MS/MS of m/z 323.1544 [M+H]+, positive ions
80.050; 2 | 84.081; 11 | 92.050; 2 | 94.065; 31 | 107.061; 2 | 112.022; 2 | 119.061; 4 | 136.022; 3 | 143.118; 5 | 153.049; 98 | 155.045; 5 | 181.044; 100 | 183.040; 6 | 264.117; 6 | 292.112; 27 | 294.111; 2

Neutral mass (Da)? 322.1463. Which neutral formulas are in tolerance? C15H19F5N2 (+0.9 ppm), C15H22N4O2S (+2.4 ppm), C14H27ClN2O2S (-3.3 ppm); 39 CHNOPSFCl formulas within 10 ppm. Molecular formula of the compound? C15H22N4O2S. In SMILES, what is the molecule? CNC(=O)C1CCCCN1C(=O)CSc1nc(C)cc(C)n1. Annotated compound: 1-{2-[(4,6-dimethylpyrimidin-2-yl)sulfanyl]acetyl}-N-methylpiperidine-2-carboxamide. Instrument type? Bruker timsTOF Pro 2. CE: stepped 20/40/60 eV. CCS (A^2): 173.7.
